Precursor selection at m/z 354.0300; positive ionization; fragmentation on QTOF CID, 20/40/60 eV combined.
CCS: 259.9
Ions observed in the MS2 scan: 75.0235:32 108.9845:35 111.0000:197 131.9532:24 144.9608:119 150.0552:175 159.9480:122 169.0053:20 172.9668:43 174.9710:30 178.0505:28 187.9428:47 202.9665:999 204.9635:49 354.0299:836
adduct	[M+H]+
candidate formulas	C16H13Cl2NO4 (+1.6 ppm), C17H5F2N3O4 (-5.9 ppm), C10H19ClF2NO2PS2 (-6.8 ppm), C11F5N9 (+8.6 ppm), C11H9FN7O2PS (-9.3 ppm); 127 CHNOPSFCl formulas within 10 ppm
formula	C16H13Cl2NO4
smiles	COc1c(Cl)cc(C(=O)Nc2ccc3c(c2)OCCO3)cc1Cl
